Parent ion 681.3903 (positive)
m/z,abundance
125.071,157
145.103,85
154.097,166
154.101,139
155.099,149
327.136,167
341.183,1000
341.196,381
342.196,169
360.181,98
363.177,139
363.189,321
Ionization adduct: [2M+H]+. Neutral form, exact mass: 340.1899. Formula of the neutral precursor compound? C19H24N4O2. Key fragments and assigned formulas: 341.196 C19H25N4O2+, 154.097 C7H12N3O+, 145.103 C11H13+, 125.071 C6H9N2O+. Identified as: 3-(3-methyl-1,2,4-oxadiazol-5-yl)-N-{6,7,8,9-tetrahydro-5H-benzo[7]annulen-7-yl}pyrrolidine-1-carboxamide. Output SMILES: Cc1noc(C2CCN(C(=O)NC3CCc4ccccc4CC3)C2)n1. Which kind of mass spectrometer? Bruker timsTOF Pro 2. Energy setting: 20/40/60 eV combined. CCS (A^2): 253.3.
